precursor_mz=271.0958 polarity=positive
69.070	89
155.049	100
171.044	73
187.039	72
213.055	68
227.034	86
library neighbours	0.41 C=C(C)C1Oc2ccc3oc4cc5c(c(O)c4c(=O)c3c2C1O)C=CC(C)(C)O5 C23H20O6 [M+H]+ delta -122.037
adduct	[M+H]+
neutral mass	270.0892
candidate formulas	C14H16F2OS (-1.7 ppm), C16H14O4 (-2.5 ppm), C6H16Cl2N8 (+3.8 ppm), C9H19FN2O2S2 (+4.9 ppm); 15 CHNOPSFCl formulas within 5 ppm
formula	C16H14O4
fragments	213.055 C13H9O3+, 187.039 C11H7O3+, 171.044 C11H7O2+, 155.049 C11H7O+, 69.070 C5H9+
smiles	CC(C)=CCc1c2ccoc2c(O)c2oc(=O)ccc12
name	Alloimperatorin
reported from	Angelica dahurica
instrument	Orbitrap ID-X
collision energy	60% (normalized)
